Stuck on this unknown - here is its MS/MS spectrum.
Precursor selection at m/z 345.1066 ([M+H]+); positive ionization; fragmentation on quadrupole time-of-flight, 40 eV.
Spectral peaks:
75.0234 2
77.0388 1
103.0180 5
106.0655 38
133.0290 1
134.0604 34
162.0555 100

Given [M+H]+, one obtains M = 345.1066 - 1.0073 = 344.0993 Da.
95 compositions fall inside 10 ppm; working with C15H15F3N2O4 (+2.7 ppm; RDBE 8).
Major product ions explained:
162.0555 C9H8NO2+, loss of C6H8F3NO2
134.0604 C8H8NO+, loss of C7H8F3NO3
106.0655 C7H8N+, loss of C8H8F3NO4
103.0180 C7H3O+, loss of C8H13F3N2O3
Identified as CNC(=O)c1cccc(C(=O)N2CC(C(=O)O)C(C(F)(F)F)C2)c1 (molecular formula C15H15F3N2O4).
